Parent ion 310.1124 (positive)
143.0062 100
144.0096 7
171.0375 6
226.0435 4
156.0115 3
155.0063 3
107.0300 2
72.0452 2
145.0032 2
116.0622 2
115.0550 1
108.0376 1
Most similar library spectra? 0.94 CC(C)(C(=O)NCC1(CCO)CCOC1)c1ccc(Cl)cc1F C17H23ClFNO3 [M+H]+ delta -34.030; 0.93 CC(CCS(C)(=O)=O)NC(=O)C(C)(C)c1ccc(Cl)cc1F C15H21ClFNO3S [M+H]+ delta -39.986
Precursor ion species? [M+H]+
What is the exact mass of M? 309.1044
Give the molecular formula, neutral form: C15H17ClFN3O
Precursor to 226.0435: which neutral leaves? C4H8N2
Equivalents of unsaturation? 8
Write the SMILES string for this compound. CC(C)(C(=O)NCCn1ccnc1)c1ccc(Cl)cc1F
Instrument: Bruker timsTOF Pro 2
Collision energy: 60 eV
CCS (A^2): 172.0
